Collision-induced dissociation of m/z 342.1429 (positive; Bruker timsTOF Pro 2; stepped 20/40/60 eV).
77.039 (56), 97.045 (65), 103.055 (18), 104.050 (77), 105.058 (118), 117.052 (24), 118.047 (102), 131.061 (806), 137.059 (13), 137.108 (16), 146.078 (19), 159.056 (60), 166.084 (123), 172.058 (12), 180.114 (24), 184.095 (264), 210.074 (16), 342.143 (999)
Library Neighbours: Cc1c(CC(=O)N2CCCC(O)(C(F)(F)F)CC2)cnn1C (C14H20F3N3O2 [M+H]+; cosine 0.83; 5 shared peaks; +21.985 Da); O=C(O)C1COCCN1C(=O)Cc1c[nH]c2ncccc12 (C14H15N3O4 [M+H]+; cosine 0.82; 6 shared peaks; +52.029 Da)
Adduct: [M+H]+
Neutral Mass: 341.1351
Candidate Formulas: C16H18F3N3O2 (+1.5 ppm), C19H20FN3S (-1.7 ppm), C14H23N5OS2 (+3.6 ppm), C14H17F6N3 (+8.7 ppm), C8H19F4N5O5 (+9.9 ppm); 57 CHNOPSFCl formulas within 10 ppm
Formula: C16H18F3N3O2
Fragments: 184.095 C7H13F3NO+; 166.084 C7H11F3N+; 131.061 C8H7N2+
Smiles: O=C(Cc1ccc2[nH]ncc2c1)N1CCC(CO)(C(F)(F)F)CC1
